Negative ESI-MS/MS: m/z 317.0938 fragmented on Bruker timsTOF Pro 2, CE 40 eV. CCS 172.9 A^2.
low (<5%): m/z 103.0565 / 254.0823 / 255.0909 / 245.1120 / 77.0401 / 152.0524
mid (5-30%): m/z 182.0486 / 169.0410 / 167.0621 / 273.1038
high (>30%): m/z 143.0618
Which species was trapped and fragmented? [M-H]-
Calc. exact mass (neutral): 318.1004
Report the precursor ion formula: C19H13N2O3-
Assign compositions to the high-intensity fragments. 273.1038 C18H13N2O-, 182.0486 C11H6N2O-, 169.0410 C10H5N2O-, 167.0621 C11H7N2-, 143.0618 C9H7N2-
Assigned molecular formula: C19H14N2O3
Functional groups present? lactone, amide, benzene ring, pyridine
In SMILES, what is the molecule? O=C1OC(C(=O)Nc2cccc3ncccc23)Cc2ccccc21
